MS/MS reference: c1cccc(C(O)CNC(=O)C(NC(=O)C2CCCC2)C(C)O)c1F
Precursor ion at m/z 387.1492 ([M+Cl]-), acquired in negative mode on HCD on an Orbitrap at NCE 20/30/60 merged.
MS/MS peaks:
strong (>30%): 307.146 211.108
medium (5-30%): 152.071 351.172 112.076 387.150 115.051 193.097 116.050
weak (<5%): 134.061 87.056 183.113 41.998 170.082 95.030
